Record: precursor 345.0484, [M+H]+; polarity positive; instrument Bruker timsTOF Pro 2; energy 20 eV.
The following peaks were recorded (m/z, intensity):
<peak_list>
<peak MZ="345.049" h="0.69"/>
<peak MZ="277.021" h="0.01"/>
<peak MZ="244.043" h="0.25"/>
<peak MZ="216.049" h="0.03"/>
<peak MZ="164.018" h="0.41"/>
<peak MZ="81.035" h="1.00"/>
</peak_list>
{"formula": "C15H12N4O2S2", "fragments": "164.018 C8H6NOS+; 81.035 C5H5O+", "smiles": "c1coc(Cn2cnnc2SCc2csc(-c3ccoc3)n2)c1"}
